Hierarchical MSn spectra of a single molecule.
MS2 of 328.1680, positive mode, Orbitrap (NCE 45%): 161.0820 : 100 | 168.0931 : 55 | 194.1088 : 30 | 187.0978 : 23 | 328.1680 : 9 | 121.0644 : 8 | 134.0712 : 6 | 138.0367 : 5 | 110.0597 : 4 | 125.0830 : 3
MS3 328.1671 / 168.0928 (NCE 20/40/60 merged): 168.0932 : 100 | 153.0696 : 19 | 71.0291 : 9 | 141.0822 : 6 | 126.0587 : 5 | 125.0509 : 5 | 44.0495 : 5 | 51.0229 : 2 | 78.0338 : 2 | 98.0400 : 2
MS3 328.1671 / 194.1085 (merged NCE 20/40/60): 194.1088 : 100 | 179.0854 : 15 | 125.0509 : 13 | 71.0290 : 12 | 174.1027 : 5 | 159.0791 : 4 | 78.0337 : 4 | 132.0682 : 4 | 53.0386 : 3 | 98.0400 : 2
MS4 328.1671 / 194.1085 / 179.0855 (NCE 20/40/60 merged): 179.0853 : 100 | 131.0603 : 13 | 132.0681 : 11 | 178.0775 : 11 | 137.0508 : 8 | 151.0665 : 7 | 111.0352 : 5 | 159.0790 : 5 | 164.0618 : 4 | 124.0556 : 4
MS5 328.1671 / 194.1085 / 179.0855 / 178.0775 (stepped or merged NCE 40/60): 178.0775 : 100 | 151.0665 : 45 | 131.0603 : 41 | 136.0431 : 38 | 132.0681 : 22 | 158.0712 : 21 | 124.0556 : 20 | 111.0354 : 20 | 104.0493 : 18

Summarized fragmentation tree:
C16H19FN7+, minus C8H8N4 gives C8H11FN3+
C16H19FN7+, minus C6H6N4 gives C10H13FN3+, minus CH3 gives C9H10FN3+, minus H gives C9H9FN3+
Q: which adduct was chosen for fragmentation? [M+H]+. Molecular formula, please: C16H18FN7. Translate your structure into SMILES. CCc1ncnc(N2CCN(c3ncnc4cc[nH]c34)CC2)c1F.
